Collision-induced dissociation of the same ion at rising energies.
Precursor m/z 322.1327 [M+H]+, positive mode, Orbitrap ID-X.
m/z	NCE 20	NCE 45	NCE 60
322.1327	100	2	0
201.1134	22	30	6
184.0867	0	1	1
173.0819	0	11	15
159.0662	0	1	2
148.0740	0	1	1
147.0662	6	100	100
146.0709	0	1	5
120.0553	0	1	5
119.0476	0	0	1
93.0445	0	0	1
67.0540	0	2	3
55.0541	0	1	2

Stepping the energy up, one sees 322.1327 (C14H20N5O2S+) lose its lead to 147.0662 (C7H7N4+).
Key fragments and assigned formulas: 201.1134 C11H13N4+; 173.0819 C9H9N4+; 147.0662 C7H7N4+. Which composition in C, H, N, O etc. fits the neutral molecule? C14H19N5O2S. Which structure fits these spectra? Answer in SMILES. O=S(=O)(NC1CCN(c2nccn3nccc23)CC1)C1CC1.
